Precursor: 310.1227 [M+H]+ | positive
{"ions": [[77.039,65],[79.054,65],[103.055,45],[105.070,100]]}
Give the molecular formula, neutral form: C14H19N3O3S. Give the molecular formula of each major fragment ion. 105.070 C8H9+, 103.055 C8H7+, 77.039 C6H5+. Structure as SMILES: Cc1ccc(S(=O)(=O)N(C)C(C)c2nc(C)no2)c(C)c1. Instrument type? Bruker timsTOF Pro 2. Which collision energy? 60 eV. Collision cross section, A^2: 166.4.
